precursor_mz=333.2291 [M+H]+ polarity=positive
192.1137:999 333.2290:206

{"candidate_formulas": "C15H29FN4O3 (-1.6 ppm), C18H28N4O2 (+1.8 ppm), C14H24N10 (+9.9 ppm); 16 CHNOPSFCl formulas within 10 ppm", "formula": "C18H28N4O2", "fragments": "192.1137 C10H14N3O+", "smiles": "O=C(NCCc1cn2c(n1)CCCC2)N1CCOC2(CCCC2)C1", "instrument": "Bruker timsTOF Pro 2", "collision_energy": "20 eV", "ccs": "186.1"}
